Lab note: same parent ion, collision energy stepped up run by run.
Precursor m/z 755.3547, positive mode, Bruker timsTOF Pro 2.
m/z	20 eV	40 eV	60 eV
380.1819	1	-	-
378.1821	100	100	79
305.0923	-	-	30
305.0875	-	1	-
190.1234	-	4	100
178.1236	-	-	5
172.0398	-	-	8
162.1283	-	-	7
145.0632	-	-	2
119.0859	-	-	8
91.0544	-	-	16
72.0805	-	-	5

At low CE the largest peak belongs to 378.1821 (C22H24N3O3+); by high CE, 190.1234 (C12H16NO+) is largest.
1. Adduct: [2M+H]+
2. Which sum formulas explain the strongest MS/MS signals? 378.1821 C22H24N3O3+, 305.0923 C18H13N2O3+, 190.1234 C12H16NO+, 91.0544 C7H7+
3. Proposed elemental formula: C22H23N3O3
4. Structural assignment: CCN(CC)C(=O)c1ccc(CNC(=O)c2ccc(-c3cnco3)cc2)cc1
